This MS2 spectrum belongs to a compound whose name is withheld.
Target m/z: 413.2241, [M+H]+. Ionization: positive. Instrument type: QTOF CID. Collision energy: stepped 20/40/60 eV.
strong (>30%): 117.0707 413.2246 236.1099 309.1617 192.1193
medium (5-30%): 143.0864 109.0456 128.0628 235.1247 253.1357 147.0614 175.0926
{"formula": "C24H29FN2O3", "smiles": "O=C(NC1CCOC(c2ccccc2)C1)N1CCC(O)(Cc2ccc(F)cc2)CC1"}
